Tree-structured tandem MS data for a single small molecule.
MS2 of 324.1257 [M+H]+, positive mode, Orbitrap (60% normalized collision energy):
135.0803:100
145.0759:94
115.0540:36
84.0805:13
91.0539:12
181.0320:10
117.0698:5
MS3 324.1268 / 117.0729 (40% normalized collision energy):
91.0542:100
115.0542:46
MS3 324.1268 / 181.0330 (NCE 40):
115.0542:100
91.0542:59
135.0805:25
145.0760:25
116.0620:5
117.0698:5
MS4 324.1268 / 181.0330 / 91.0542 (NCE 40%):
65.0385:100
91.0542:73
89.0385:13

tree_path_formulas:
C16H22NO4S+, minus C7H13NO2 gives C9H9O2S+, minus C2H2O2S gives C7H7+
Formula	C16H21NO4S
Smiles	O=C(O)CC1CCCCN1S(=O)(=O)c1ccc2c(c1)CCC2
Name	2-[1-(2,3-dihydro-1H-indene-5-sulfonyl)piperidin-2-yl]acetic acid
